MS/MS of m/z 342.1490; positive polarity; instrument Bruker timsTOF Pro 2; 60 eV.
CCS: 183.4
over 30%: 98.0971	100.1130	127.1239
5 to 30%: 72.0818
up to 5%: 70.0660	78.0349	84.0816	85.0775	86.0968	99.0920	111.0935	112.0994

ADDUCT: [M+H]+
FORMULA: C15H23N3O4S
NAME: methyl 5-{[(3R,5S)-4-ethyl-3,5-dimethylpiperazin-1-yl]sulfonyl}pyridine-2-carboxylate
SMILES: CCN1C(C)CN(S(=O)(=O)c2ccc(C(=O)OC)nc2)CC1C
